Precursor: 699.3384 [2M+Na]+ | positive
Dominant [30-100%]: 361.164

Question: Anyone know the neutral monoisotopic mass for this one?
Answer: 338.1743
Question: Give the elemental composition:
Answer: C19H22N4O2
Question: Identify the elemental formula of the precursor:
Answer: C38H44N8NaO4+
Question: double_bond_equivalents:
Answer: 11
Question: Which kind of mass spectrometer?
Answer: Bruker timsTOF Pro 2
Question: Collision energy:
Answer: 20/40/60 eV combined
Question: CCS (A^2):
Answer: 250.7
